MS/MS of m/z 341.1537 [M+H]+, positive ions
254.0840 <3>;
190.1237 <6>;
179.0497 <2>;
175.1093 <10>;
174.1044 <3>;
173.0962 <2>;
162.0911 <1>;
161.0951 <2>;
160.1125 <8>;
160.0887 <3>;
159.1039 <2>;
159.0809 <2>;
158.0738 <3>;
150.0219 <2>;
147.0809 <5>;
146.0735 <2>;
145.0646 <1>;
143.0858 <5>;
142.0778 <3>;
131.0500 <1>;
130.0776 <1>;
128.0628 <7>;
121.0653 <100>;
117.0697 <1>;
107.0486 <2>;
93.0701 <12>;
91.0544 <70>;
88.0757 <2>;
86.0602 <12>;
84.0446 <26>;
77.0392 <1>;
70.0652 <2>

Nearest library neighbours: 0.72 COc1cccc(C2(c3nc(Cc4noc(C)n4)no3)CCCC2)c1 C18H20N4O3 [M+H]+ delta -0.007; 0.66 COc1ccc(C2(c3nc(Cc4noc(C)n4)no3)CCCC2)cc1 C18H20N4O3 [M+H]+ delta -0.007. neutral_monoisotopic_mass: 340.1457. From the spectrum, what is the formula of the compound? C16H24N2O4S. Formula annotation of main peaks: 190.1237 C12H16NO+, 160.1125 C11H14N+, 128.0628 C10H8+, 121.0653 C8H9O+, 93.0701 C7H9+, 91.0544 C7H7+, 86.0602 C4H8NO+, 84.0446 C4H6NO+. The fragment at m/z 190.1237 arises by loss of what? C4H9NO3S. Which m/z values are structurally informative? 91.0544 = benzyl/tropylium. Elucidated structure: COc1ccccc1CC1CCCN1S(=O)(=O)N1CCOCC1. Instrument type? Bruker timsTOF Pro 2. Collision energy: 40 eV. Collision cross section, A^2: 168.7.
